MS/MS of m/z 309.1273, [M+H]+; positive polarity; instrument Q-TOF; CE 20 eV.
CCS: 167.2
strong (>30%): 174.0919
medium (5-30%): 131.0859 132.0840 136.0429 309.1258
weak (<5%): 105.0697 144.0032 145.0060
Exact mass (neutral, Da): 308.1195
Candidate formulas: C15H20N2O3S (+1.8 ppm), C13H25O4PS (-3.5 ppm), C9H21N6O2PS (+5.2 ppm), C8H20F3N4O3P (-8.1 ppm); 42 CHNOPSFCl formulas within 10 ppm
Provide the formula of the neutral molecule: C15H20N2O3S
Main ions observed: 174.0919 C11H12NO+, 136.0429 C4H10NO2S+, 131.0859 C10H11+
Structure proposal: CC1c2ccccc2CCN1C(=O)N1CCS(=O)(=O)CC1
